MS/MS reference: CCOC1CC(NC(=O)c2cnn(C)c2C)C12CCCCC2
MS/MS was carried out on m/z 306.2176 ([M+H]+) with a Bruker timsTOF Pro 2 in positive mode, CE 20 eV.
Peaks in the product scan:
strong (>30%): 123.056 [C6H7N2O+] 306.218 [C17H28N3O2+]
medium (5-30%): 121.102 [C9H13+] 167.144 [C11H19O+]
weak (<5%): 93.071 [C7H9+] 140.082 [C6H10N3O+] 260.176 [C15H22N3O+]
CCS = 176.6
